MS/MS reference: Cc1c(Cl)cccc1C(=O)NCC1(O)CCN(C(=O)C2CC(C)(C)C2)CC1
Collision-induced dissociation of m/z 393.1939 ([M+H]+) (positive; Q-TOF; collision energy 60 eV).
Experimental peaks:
83.0861=2 C6H11+; 89.0390=3 C7H5+; 96.0814=6 C6H10N+; 125.0160=61 C7H6Cl+; 153.0113=100 C8H6ClO+
Collision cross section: 205.3
